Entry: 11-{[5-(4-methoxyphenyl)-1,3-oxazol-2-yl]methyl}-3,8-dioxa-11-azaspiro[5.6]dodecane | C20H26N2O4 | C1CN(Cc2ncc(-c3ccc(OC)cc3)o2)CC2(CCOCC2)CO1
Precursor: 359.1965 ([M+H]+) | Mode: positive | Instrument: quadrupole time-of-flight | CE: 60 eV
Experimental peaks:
135.045 209
133.065 999
118.042 132
107.050 28 C7H7O+
105.071 30 C8H9+
103.055 51
90.048 44 C7H6+
79.055 42 C6H7+
77.040 58 C6H5+
CCS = 192.0
